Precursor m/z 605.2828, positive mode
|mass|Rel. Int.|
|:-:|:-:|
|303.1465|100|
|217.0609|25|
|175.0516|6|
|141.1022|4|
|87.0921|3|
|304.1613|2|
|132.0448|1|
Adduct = [2M+H]+
Formula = C15H18N4O3
Precursor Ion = C30H37N8O6+
Fragments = 303.1465 C15H19N4O3+; 217.0609 C11H9N2O3+; 175.0516 C9H7N2O2+; 141.1022 C7H13N2O+; 87.0921 C4H11N2+
Smiles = NC1CCN(C(=O)CCn2c(=O)[nH]c(=O)c3ccccc32)C1
Instrument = Bruker timsTOF Pro 2
Collision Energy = 20/40/60 eV combined
Ccs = 225.4
